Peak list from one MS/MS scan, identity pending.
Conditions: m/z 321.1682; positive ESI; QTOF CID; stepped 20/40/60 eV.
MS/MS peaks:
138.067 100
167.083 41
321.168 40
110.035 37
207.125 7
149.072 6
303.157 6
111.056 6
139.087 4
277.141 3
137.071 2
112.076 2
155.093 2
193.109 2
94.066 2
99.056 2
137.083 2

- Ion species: [M+H]+
- Determine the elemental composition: C14H20N6O3
- Canonical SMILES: CCn1nc(C)c(C(=O)NC2COCC2Oc2cnn(C)c2)n1
- Molecule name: 2-ethyl-5-methyl-N-[(3S,4S)-4-[(1-methyl-1H-pyrazol-4-yl)oxy]oxolan-3-yl]-2H-1,2,3-triazole-4-carboxamide
